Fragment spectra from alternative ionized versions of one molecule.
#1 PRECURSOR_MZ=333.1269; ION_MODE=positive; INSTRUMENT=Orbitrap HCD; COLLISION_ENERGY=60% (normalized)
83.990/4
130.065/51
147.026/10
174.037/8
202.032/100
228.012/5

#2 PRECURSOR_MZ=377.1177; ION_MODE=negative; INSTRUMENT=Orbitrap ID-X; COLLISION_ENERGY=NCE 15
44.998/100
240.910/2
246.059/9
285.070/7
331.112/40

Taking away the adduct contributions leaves 332.1196 from 333.1269 as [M+H]+; 332.1195 from 377.1177 as [M+HCOO]-.
Formula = C17H20N2O3S
Fragments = from the [M+HCOO]- precursor, 331.112 C17H19N2O3S-, 285.070 C15H13N2O2S-, 246.059 C13H12NO2S-, 44.998 CHO2-
Smiles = CCCNC(=O)Nc1cc(-c2ccccc2)sc1C(=O)OCC
